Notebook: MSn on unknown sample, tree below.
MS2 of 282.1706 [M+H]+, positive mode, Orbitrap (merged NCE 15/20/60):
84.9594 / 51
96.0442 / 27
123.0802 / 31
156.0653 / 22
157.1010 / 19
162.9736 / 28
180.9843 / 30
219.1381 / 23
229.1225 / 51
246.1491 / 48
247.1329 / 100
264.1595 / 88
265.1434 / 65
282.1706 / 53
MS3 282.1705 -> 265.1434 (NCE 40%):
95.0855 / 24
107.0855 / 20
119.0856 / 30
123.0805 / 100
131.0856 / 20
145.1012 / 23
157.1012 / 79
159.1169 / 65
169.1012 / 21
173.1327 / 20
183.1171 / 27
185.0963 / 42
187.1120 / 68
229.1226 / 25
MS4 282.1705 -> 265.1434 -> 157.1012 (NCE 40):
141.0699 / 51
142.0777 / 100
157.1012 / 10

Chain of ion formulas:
C15H24NO4+ -(H3N)-> C15H21O4+ -(C3H8O4)-> C12H13+
Formula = C15H23NO4
Class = Fatty acids and conjugates
Smiles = C(C(N)=O)C(CC=C1CC(C)CC(C)C1=O)CC(=O)O
Name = Secocycloheximide A
